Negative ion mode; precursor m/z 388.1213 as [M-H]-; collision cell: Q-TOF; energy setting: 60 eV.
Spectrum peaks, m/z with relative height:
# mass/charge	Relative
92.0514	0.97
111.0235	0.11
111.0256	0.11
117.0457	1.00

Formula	C21H16FN5O2
Smiles	O=C(NCc1cccnc1Oc1cccc(F)c1)c1cnn(-c2ccccc2)n1
